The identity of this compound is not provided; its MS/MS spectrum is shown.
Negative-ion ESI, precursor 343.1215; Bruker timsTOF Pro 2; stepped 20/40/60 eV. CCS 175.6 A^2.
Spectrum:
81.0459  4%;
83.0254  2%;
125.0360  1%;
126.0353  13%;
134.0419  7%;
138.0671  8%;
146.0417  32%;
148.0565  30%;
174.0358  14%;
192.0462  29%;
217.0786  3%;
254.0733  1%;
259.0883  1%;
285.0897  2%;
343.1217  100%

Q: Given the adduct [M-H]-, what is the neutral mass? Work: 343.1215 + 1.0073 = 344.1288 Da.
Elemental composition C17H17FN4O3 (+0.9 ppm, RDBE 11), picked from 72 formulas within 10 ppm.
Main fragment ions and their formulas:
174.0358 C10H5FNO-, loss of C7H11N3O2
148.0565 C9H7FN-, loss of C8H9N3O3
146.0417 C9H5FN-, loss of C8H11N3O3
138.0671 C6H8N3O-, loss of C11H8FNO2
126.0353 C9H4N-, loss of C8H12FN3O3
Parts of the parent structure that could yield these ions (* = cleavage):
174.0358 *C(=O)Cc1c[nH]c2ccc(F)cc12
148.0565 *Cc1c[nH]c2ccc(F)cc12
146.0417 *Cc1c[nH]c2ccc(F)cc12
126.0353 *Cc1c[nH]c2ccc(*)cc12
With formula C17H17FN4O3, the structure that explains the spectrum is Cc1nnc(C2COCCN2C(=O)Cc2c[nH]c3ccc(F)cc23)o1.
